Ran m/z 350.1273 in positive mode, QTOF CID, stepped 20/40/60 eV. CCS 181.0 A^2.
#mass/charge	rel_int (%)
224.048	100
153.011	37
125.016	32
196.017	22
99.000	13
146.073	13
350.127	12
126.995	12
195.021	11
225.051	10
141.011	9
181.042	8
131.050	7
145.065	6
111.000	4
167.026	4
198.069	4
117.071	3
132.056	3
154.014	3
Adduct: [M+H]+
Formula: C17H20ClN3O3
Smiles: CCc1onc(C)c1NC(=O)N1CCC(Oc2ccccc2Cl)C1
